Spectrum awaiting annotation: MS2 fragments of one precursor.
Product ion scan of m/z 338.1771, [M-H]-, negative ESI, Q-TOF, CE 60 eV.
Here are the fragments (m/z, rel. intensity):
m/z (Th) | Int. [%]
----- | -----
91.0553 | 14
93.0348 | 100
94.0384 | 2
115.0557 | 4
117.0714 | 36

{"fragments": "117.0714 C9H9-; 93.0348 C6H5O-; 91.0553 C7H7-", "formula": "C21H25NO3", "rdbe": "10", "smiles": "O=C(O)c1ccccc1OCCN1CCC(Cc2ccccc2)CC1", "name": "2-[2-(4-benzylpiperidin-1-yl)ethoxy]benzoic acid"}
